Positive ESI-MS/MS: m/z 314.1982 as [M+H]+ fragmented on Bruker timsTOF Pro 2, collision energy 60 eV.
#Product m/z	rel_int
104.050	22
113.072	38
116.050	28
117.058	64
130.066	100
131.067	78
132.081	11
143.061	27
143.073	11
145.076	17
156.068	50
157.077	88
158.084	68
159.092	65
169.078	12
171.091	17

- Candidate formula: C17H23N5O
- Please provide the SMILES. O=C(NC1CCNC1)N1CCN(c2cccc3[nH]ccc23)CC1
- Name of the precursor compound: 4-(1H-indol-4-yl)-N-(pyrrolidin-3-yl)piperazine-1-carboxamide
